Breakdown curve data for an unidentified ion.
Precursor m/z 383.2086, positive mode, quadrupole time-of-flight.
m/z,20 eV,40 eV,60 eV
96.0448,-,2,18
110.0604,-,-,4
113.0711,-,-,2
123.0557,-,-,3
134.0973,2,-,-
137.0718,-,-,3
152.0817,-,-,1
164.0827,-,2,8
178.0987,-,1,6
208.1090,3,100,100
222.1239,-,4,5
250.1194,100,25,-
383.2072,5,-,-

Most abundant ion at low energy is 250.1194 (C12H16N3O3+); at high energy it is 208.1090 (C10H14N3O2+).
So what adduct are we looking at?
[M+H]+
Elemental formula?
C21H26N4O3
Tentative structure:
Cc1nc(N2CCOCC2)[nH]c(=O)c1CCC(=O)N1c2ccccc2CC1C
